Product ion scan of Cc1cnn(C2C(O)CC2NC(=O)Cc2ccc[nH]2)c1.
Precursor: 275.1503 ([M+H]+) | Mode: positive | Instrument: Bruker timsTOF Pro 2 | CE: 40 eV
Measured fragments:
#Mass,int
80.051,791
83.061,205
86.061,23
108.045,999
125.072,49
168.114,85
CCS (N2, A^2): 161.5
